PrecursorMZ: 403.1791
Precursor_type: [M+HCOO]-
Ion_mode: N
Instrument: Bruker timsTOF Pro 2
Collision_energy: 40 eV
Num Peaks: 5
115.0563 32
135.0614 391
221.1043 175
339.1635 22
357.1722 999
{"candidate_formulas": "C19H23FN4O2 (+1.1 ppm), C11H30N6O3S2 (-3.3 ppm), C17H31N2O2PS (-9.7 ppm); 60 CHNOPSFCl formulas within 10 ppm", "formula": "C19H23FN4O2", "neutral_losses": "CH2O2 (formic acid from the adduct) to 357.1722", "groups": "amide, alcohol, benzene ring, aryl fluoride", "smiles": "Cn1cnnc1C1CC(O)C(CNC(=O)C2(c3cccc(F)c3)CC2)C1"}
